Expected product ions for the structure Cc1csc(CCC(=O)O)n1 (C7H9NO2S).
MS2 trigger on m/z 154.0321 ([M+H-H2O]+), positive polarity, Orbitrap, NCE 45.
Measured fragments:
strong (>30%): 73.0103 112.0212 [C5H6NS+] 126.0368 [C6H8NS+]
medium (5-30%): 44.9792 68.0491 72.0024 85.0102 154.0317 [C7H8NOS+]
weak (<5%): 54.0335 61.0103
